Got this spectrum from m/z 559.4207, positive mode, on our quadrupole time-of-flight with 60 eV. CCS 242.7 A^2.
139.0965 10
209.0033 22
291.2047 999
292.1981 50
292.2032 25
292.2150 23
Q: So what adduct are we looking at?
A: [2M+Na]+
Q: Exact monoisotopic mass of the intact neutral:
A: 268.2151
Q: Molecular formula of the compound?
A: C15H28N2O2
Q: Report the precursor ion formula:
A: C30H56N4NaO4+
Q: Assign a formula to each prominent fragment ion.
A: 291.2047 C15H28N2NaO2+
Q: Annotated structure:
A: CC1CCCC(NC(=O)N2CCCC(CO)C2)C1C
